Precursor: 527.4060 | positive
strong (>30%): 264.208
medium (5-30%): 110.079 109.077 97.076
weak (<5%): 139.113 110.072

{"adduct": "[2M+H]+", "formula": "C15H25N3O", "precursor_ion": "C30H51N6O2+", "groups": "amide, pyrazole", "smiles": "Cc1n[nH]c(C)c1CNC(=O)CC1CCCCC1C", "instrument": "Bruker timsTOF Pro 2", "collision_energy": "40 eV", "ccs": "234.4"}
